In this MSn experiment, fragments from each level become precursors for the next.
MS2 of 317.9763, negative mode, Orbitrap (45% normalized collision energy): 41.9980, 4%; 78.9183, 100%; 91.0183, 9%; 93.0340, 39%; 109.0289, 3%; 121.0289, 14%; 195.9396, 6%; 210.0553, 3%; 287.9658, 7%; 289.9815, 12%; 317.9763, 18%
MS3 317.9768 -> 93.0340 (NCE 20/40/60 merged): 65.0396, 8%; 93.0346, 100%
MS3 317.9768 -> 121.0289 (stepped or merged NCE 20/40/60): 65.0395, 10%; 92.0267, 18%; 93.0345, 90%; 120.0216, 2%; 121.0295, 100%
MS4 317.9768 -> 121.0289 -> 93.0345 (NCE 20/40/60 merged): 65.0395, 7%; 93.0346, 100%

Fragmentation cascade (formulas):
C14H9BrNO3- -(C8H4BrNO2)-> C6H5O-
C14H9BrNO3- -(C7H4BrNO)-> C7H5O2- -(CO)-> C6H5O-
Precursor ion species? [M-H]-
Which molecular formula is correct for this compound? C14H10BrNO3
Molecule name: N-(3-bromophenyl)-1,3-benzodioxole-5-carboxamide
SMILES: O=C(Nc1cccc(Br)c1)c1ccc2c(c1)OCO2
